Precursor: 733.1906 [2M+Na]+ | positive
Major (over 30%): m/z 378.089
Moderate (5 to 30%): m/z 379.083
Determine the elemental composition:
C15H18FN3O4S
Instrument:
Bruker timsTOF Pro 2
Which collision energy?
20/40/60 eV combined
